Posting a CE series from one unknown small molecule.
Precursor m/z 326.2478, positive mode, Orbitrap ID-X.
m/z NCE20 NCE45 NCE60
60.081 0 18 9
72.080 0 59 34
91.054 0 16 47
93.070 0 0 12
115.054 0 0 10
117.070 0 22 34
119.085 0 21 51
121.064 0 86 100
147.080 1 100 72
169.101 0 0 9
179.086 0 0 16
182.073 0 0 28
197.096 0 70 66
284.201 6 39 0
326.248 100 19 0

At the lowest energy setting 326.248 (C22H32NO+) is the base peak; at the highest, 121.064 (C8H9O+) is.
ADDUCT: [M+H]+
FRAGMENTS: 284.201 C19H26NO+; 197.096 C14H13O+; 182.073 C13H10O+; 179.086 C14H11+; 147.080 C10H11O+; 121.064 C8H9O+; 119.085 C9H11+; 117.070 C9H9+
FORMULA: C22H31NO
SMILES: Cc1ccc(O)c(C(CCN(C(C)C)C(C)C)c2ccccc2)c1
NAME: tolterodine
